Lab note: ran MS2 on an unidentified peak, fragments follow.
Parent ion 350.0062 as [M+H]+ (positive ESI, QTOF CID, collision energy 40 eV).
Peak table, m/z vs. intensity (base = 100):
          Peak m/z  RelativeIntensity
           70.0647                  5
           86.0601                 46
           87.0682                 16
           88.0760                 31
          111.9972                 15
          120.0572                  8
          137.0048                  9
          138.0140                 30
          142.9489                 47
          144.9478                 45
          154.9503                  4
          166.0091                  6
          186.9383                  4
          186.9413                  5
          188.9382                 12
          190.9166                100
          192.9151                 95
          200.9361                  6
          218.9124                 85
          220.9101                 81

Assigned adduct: [M+H]+. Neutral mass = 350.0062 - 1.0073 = 348.9989 Da.
Allowing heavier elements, C12H16BrNO4S fits at +1.7 ppm (RDBE 5).
How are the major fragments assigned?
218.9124 C6H4BrO2S+, loss of C6H13NO2
190.9166 C5H4BrOS+, loss of C7H13NO3
142.9489 C5H4Br+, loss of C7H13NO4S
138.0140 C7H6OS+, loss of C5H11BrNO3
137.0048 C7H5OS+, loss of C5H12BrNO3
120.0572 C8H8O+, loss of C4H9BrNO3S
88.0760 C4H10NO+, loss of C8H7BrO3S
87.0682 C4H9NO+, loss of C8H8BrO3S
86.0601 C4H8NO+, loss of C8H9BrO3S
Fragment-to-structure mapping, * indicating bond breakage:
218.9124 *c1ccc(Br)cc1S(*)(=O)=O
120.0572 *c1ccc(OCC)c(*)c1
88.0760 *N1CCOCC1
87.0682 *N1CCOCC1
Taken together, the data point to 4-(5-bromo-2-ethoxybenzenesulfonyl)morpholine (C12H16BrNO4S; O=S(=O)(c1cc(Br)ccc1OCC)N1CCOCC1).
